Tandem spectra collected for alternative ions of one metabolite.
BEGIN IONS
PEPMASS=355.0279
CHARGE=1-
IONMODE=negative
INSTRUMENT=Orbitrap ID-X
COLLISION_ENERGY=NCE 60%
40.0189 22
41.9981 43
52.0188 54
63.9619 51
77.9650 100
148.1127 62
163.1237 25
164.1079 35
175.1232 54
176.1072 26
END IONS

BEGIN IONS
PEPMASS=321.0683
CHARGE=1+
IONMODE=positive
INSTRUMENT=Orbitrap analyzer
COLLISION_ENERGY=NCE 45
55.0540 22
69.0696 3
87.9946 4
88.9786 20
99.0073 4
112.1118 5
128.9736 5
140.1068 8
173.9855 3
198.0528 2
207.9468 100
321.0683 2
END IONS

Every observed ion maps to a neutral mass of 320.0585 from 355.0279 as [M+Cl]-, 320.0610 from 321.0683 as [M+H]+.
FORMULA	C12H17ClN2O4S
FRAGMENTS	from the [M+H]+ precursor, 207.9468 C5H3ClNO4S+, 140.1068 C8H14NO+, 128.9736 C5H2ClO2+, 112.1118 C7H14N+, 55.0540 C4H7+
SMILES	CCC1CCCN(C(=O)c2cc(S(N)(=O)=O)oc2Cl)C1
